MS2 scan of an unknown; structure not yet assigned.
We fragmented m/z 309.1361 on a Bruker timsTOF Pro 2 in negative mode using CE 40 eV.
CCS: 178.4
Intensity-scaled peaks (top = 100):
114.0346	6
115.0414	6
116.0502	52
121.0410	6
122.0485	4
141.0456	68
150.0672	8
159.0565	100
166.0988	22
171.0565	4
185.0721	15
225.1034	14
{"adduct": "[M-H]-", "fragments": "185.0721 C11H9N2O-; 166.0988 C8H12N3O-; 159.0565 C9H7N2O-; 141.0456 C9H5N2-; 116.0502 C8H6N-", "formula": "C17H18N4O2", "rdbe": "11", "smiles": "Cc1noc(C2CCN(C(=O)c3cccc4cc[nH]c34)CC2)n1"}
